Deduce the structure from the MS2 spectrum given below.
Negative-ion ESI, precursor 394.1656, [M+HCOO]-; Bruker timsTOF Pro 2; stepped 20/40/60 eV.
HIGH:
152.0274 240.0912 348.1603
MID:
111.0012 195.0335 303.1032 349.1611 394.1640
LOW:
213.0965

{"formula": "C17H24ClN5O", "smiles": "CN(C)CC(NC(=O)NCCc1ccnn1C)c1ccc(Cl)cc1", "name": "1-[1-(4-chlorophenyl)-2-(dimethylamino)ethyl]-3-[2-(1-methyl-1H-pyrazol-5-yl)ethyl]urea"}
